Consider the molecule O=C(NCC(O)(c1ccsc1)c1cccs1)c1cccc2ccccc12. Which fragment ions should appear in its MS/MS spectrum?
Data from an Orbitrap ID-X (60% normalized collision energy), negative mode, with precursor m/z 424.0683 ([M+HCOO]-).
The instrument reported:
m/e | Rel. Int. | label
---: | ---: | ---:
165.9968 | 100 | C7H4NO2S-
138.0018 | 41 | C6H4NOS-
44.9979 | 40 | 
82.9959 | 33 | C4H3S-
294.0600 | 21 | C17H12NO2S-
182.0611 | 17 | C12H8NO-
276.0492 | 15 | C17H10NOS-
139.0097 | 15 | C6H5NOS-
210.0562 | 11 | C13H8NO2-
234.0562 | 5 | 
260.0720 | 4 | 
166.0661 | 4 | C12H8N-
41.9982 | 4 | CNO-
266.0648 | 4 | C16H12NOS-
171.0451 | 3 | 
110.0069 | 3 | C5H4NS-
